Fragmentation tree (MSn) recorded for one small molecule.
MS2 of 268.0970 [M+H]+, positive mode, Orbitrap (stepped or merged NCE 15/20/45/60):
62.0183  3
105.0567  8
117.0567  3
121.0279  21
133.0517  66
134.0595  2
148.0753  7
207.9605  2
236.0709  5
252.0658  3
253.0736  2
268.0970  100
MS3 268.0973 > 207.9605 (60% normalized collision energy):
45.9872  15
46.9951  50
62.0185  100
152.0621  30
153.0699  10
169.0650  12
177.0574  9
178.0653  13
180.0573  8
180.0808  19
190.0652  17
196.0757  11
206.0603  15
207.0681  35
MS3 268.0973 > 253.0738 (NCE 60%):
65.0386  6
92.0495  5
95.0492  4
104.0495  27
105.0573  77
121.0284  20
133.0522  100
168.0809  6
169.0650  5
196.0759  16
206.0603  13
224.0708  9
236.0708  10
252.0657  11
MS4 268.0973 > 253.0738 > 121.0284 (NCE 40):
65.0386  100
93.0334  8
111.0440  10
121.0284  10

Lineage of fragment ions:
C16H14NO3+ -(CH3)-> C15H11NO3+
formula	C16H13NO3
np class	Shikimates and Phenylpropanoids; Flavonoids; Flavones
smiles	COc1cccc(-c2cc(=O)c3ccccc3o2)c1N
name	2-(2-amino-3-methoxyphenyl)-4H-1-benzopyran-4-one
reported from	Pestalotiopsis neglecta
